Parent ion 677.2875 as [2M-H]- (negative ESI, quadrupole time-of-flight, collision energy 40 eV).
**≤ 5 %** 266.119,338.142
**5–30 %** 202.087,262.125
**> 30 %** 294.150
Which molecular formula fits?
C20H21NO4
Structure, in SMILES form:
COc1cccc(C2CCCN2C(=O)c2cccc(CC(=O)O)c2)c1
Known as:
2-{3-[2-(3-methoxyphenyl)pyrrolidine-1-carbonyl]phenyl}acetic acid
